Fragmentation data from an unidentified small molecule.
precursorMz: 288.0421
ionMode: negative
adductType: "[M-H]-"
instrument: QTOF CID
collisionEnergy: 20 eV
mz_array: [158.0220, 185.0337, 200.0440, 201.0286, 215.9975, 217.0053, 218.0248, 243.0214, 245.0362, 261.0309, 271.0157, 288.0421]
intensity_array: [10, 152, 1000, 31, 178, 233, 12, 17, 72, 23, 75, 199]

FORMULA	C11H10F3N3OS
GROUPS	amide; nitrile; thioether; pyridine; trifluoromethyl
SMILES	Cc1cc(C(F)(F)F)c(C#N)c(SC(C)C(N)=O)n1
